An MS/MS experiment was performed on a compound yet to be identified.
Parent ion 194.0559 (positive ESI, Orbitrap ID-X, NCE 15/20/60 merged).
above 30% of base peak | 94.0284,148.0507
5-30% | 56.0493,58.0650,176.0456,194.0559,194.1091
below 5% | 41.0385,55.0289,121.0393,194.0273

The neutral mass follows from [M+H]+ as 194.0559 - 1.0073 = 193.0486 Da.
There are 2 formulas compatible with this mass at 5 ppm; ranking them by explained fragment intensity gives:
C8H7N3O3 -0.6 ppm, 100%
C6H9F2N3S +0.5 ppm, 10%
m/z 148.0507 is explained by C8H7N3O3 as C7H6N3O+; no subformula of C6H9F2N3S matches it.
Looks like C8H7N3O3 is the answer: fragments fit, -0.6 ppm, RDBE 7.
Proposed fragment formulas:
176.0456 C8H6N3O2+, loss of water (H2O)
148.0507 C7H6N3O+, loss of formic acid (or H2O + CO) (CH2O2)
Structural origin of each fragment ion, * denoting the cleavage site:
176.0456 *C(=O)Cn1ncn2cccc2c1=O
148.0507 *Cn1ncn2cccc2c1=O
Compound: n12cccc1c(=O)n(CC(=O)O)nc2; Formula: C8H7N3O3
Some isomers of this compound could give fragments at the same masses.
